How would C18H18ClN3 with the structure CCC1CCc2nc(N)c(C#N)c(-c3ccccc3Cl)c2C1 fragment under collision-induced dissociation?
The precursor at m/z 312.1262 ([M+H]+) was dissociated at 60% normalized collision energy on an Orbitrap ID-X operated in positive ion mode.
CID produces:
m/z          RA           label
195.091      2.7          C13H11N2+
206.071      2.6          C13H8N3+
207.079      4.6          C13H9N3+
215.037      3.4          C12H8ClN2+
220.087      18.5         C14H10N3+
221.094      100.0        C14H11N3+
234.102      3.4          C15H12N3+
239.037      2.1          C14H8ClN2+
242.047      3.4          C13H9ClN3+
243.055      12.6         C13H10ClN3+
246.102      2.4          C16H12N3+
248.118      29.5         C16H14N3+
256.063      15.2         C14H11ClN3+
268.063      8.7          C15H11ClN3+
270.079      3.2          C15H13ClN3+
276.149      2.4          C18H18N3+
280.064      2.3
282.079      14.2         C16H13ClN3+
284.095      3.9          C16H15ClN3+
312.126      49.6         C18H19ClN3+
